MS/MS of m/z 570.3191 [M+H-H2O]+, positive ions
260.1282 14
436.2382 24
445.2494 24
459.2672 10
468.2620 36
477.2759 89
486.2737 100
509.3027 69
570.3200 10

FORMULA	C31H45N3O8
GROUPS	lactam, phenol, alcohol, methoxy, aniline nitrogen, carbamate, benzene ring
SMILES	C=CCNc1c(O)cc2c(O)c1CC(C)CC(OC)C(O)C(C)C=C(C)C(OC(N)=O)C(OC)C=CC=C(C)C(=O)N2
NAME	Retaspimycin
INSTRUMENT	Orbitrap ID-X
COLLISION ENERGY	NCE 15
